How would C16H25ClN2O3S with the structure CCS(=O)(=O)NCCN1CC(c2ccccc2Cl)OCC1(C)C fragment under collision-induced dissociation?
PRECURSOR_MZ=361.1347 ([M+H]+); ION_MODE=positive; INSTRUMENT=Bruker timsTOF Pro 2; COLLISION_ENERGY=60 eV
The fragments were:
+++ (over 30%): 166.0424, 154.0424, 138.0234, 131.0730, 130.0655, 119.0730, 118.0655, 103.0542 | ++ (5 to 30%): 132.0803, 125.0156, 91.0542
